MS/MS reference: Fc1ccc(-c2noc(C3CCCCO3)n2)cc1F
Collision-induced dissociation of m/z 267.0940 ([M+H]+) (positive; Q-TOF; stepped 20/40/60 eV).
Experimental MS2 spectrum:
67.0547	144	C5H7+
85.0650	999	C5H9O+
113.0203	27	C6H3F2+
155.0414	63	C7H5F2N2+
